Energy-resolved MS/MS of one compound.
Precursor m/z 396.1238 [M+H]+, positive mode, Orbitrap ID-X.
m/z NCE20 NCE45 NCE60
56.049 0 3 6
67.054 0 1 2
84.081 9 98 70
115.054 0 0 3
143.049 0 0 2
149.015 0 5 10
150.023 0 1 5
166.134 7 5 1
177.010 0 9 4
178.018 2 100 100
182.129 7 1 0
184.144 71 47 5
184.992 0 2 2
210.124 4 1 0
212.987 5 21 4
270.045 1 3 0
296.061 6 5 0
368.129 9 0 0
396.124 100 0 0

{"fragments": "212.987 C10H7Cl2O+, 184.144 C9H18N3O+, 149.015 C9H6Cl+, 84.081 C5H10N+", "formula": "C19H23Cl2N3O2", "smiles": "C1(N2CCNCC2=O)CCCN(C(=O)C2CC2c2ccc(Cl)cc2Cl)C1"}
